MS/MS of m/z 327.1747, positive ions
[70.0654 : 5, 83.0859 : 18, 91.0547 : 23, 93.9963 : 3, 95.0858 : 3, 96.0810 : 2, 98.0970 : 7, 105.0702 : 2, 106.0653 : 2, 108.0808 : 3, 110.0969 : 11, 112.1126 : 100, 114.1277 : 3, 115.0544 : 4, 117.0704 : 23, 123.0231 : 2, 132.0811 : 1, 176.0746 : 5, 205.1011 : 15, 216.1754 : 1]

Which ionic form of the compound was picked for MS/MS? [M+H]+
Which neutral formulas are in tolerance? C16H24ClFN4 (+0.2 ppm), C16H26N2O3S (+3.1 ppm), C16H26F4S (-5.2 ppm), C13H30N2O3S2 (-7.2 ppm), C21H26OS (-9.2 ppm); 37 CHNOPSFCl formulas within 10 ppm
Best-fit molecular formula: C16H26N2O3S
Diagnostic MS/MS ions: 91.0547 = benzyl/tropylium
Detected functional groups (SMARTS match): alcohol; sulfonamide; benzene ring; piperidine
Best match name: 1-{[(3,5-dimethylpiperidin-1-yl)sulfonyl]amino}-3-phenylpropan-2-ol
Translate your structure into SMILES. CC1CC(C)CN(S(=O)(=O)NCC(O)Cc2ccccc2)C1
Instrument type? Bruker timsTOF Pro 2
Energy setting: 40 eV
CCS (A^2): 173.4
